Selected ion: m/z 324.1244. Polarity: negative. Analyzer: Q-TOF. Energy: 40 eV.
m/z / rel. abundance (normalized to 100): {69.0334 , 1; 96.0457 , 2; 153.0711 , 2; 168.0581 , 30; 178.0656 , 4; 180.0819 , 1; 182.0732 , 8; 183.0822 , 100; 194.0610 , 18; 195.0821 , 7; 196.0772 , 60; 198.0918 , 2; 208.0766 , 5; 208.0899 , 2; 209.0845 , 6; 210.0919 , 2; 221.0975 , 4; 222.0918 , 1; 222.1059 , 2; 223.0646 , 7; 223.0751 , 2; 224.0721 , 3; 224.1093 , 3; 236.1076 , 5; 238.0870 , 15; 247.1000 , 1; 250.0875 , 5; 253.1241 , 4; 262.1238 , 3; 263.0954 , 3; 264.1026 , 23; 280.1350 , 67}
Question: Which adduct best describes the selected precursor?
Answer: [M-H]-
Question: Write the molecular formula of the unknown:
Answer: C19H19NO4
Question: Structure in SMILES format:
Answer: COc1cccc(-c2ccc(CNC(=O)C3(C(=O)O)CC3)cc2)c1
